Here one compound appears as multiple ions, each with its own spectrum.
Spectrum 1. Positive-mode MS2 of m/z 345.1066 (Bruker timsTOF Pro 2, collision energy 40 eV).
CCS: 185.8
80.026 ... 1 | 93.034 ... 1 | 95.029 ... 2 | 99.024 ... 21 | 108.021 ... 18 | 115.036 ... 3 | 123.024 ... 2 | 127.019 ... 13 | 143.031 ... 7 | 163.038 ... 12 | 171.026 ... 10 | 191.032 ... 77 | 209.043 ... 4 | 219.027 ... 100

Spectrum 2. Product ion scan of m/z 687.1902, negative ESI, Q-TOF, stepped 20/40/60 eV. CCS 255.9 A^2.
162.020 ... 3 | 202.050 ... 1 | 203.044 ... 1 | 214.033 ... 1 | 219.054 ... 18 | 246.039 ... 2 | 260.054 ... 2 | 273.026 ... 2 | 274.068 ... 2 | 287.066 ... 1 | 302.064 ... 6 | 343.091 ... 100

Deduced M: 344.0993 from 345.1066 as [M+H]+; 344.0987 from 687.1902 as [2M-H]-.
Formula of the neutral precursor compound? C15H15F3N2O4
Base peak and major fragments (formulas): from the [M+H]+ precursor, 219.027 C9H6F3O3+, 191.032 C8H6F3O2+, 163.038 C7H6F3O+, 143.031 C7H5F2O+, 108.021 C6H4O2+
Canonical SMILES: CCc1onc(C)c1NC(=O)c1cc(O)cc(OCC(F)(F)F)c1
